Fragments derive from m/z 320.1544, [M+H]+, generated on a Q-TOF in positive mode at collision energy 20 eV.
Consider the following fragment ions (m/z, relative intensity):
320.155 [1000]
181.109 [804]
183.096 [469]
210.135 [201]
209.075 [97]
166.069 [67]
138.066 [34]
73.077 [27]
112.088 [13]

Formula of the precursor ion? C15H22N5OS+
Assigned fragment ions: 210.135 C9H16N5O+, 209.075 C10H13N2OS+, 183.096 C9H15N2S+, 181.109 C8H13N4O+, 166.069 C9H12NS+
Assign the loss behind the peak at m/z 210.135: C6H6S
Candidate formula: C15H21N5OS
Compound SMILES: Cc1nn(C)cc1NC(=O)NCCN1CCc2sccc2C1
